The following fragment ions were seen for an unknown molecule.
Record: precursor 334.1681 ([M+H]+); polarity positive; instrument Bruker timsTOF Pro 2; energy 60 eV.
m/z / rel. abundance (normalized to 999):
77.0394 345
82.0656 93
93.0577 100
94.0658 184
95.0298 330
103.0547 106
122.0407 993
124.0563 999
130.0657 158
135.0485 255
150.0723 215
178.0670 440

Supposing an [M+H]+ ion, M works out to 334.1681 - 1.0073 = 333.1608 Da.
Note: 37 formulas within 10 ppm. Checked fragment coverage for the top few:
C16H20FN5O2 +2.2 ppm, 100%
C11H21ClFN9 +4.7 ppm, 96%
C11H18F3N9 -8.7 ppm, 90%
C14H19F4N5 +9.5 ppm, 90%
Given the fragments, C16H20FN5O2 is the most plausible formula (+2.2 ppm; RDBE 9).
Interpreting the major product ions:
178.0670 C10H9FNO+, loss of C6H12N4O
150.0723 C9H9FN+, loss of C7H12N4O2
135.0485 C8H6FN+, loss of C8H15N4O2
124.0563 C7H7FN+, loss of C9H14N4O2
122.0407 C7H5FN+, loss of C9H16N4O2
103.0547 C8H7+, loss of C8H14FN5O2
95.0298 C6H4F+, loss of C10H17N5O2
It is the C16H20FN5O2 compound drawn as O=C1C(n2cc(CCC(O)CN)nn2)CCN1c1ccccc1F.
